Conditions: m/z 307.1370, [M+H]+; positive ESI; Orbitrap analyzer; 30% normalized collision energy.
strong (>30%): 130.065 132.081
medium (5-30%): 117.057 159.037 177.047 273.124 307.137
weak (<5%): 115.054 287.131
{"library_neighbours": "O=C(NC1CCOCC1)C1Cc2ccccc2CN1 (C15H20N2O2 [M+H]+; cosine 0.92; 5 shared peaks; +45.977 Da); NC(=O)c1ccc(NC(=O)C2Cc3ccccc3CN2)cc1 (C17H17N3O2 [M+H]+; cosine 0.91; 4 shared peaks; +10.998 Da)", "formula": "C15H16F2N4O", "rdbe": "9", "smiles": "Cn1nc(C(=O)NC(c2cccnc2)C2CC2)cc1C(F)F"}
